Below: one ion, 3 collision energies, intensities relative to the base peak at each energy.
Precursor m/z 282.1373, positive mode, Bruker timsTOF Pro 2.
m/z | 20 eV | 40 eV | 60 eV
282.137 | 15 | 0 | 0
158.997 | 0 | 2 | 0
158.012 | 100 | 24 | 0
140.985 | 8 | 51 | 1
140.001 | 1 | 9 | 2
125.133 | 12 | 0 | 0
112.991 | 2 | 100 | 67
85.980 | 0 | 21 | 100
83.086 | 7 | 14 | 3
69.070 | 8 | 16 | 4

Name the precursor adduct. [M+H]+. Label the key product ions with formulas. 158.012 C5H5ClN3O+, 140.985 C5H2ClN2O+, 125.133 C9H17+, 112.991 C4H2ClN2+, 83.086 C6H11+, 69.070 C5H9+. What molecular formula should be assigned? C14H20ClN3O. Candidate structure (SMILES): C1CC(C)(C)CC(C)C1NC(=O)c1ncncc1Cl.
